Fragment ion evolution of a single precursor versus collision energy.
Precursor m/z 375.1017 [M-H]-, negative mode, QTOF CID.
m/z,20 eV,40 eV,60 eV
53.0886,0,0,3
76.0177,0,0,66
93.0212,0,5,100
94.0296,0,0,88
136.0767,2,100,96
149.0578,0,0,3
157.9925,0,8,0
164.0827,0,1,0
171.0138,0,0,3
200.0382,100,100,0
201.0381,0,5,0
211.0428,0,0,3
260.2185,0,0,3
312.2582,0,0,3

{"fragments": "200.0382 C8H10NO3S-; 136.0767 C8H10NO-; 94.0296 C5H4NO-; 76.0177 C5H2N-", "formula": "C18H20N2O5S", "smiles": "CC(C)Oc1ccc(S(=O)(=O)N2CCC(C(=O)O)c3ccccc32)cn1"}
